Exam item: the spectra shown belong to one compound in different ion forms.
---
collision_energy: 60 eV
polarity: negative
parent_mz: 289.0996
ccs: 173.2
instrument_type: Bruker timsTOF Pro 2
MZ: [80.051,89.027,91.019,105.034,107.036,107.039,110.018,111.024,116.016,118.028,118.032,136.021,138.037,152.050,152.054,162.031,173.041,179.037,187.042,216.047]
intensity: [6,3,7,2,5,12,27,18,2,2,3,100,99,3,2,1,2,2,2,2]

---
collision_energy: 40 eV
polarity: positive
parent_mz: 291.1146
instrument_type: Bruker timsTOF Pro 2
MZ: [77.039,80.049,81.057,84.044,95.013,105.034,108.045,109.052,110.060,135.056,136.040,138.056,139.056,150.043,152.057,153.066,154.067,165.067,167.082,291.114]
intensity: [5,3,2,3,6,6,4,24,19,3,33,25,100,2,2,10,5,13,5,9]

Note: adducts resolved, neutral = 290.1069 from 289.0996 as [M-H]-, 290.1073 from 291.1146 as [M+H]+.
Formula	C15H15FN2O3
Fragments	from the [M+H]+ precursor, 153.066 C7H9N2O2+, 139.056 C8H8FO+, 138.056 C7H8NO2+, 110.060 C6H8NO+, 109.052 C6H7NO+
Smiles	COc1ccc(CNC(=O)c2ccc(=O)n(C)c2)cc1F
Name	N-[(3-fluoro-4-methoxyphenyl)methyl]-1-methyl-6-oxo-1,6-dihydropyridine-3-carboxamide
